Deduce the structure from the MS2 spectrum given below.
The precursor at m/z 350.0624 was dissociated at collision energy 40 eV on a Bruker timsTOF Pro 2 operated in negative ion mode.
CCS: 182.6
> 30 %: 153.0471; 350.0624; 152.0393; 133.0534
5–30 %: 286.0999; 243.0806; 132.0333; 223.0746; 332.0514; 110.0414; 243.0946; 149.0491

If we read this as [M-H]-, the neutral should be 350.0624 + 1.0073 = 351.0697 Da.
Only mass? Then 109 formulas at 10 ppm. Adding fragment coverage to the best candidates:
C14H12F2N5O2P 0.0 ppm, 86%
C12H15F2N3O5S -1.1 ppm, 87%
C9H18N7O2PS2 -1.2 ppm, 89%
C15H14FN3O4S +2.2 ppm, 94%
Preferred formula C15H14FN3O4S -- +2.2 ppm, RDBE 10, strongest fragment support.
Explaining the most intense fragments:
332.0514 C15H11FN3O3S-, loss of water (H2O)
153.0471 C7H6FN2O-, loss of C8H7NO3S
133.0534 C8H7NO-, loss of C7H6FN2O3S
132.0333 C7H4N2O-, loss of C8H9FNO3S
110.0414 C6H5FN-, loss of C9H8N2O4S
Fragment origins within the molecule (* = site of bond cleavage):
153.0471 *Nc1ccc(C(N)=O)cc1F
133.0534 *c1ccc(NC(C)=O)cc1
132.0333 *Nc1ccc(C(N)=O)cc1*
110.0414 *Nc1ccc(*)cc1F
Confirmed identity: 4-(4-acetamidobenzenesulfonamido)-3-fluorobenzamide, C15H14FN3O4S, CC(=O)Nc1ccc(S(=O)(=O)Nc2ccc(C(N)=O)cc2F)cc1
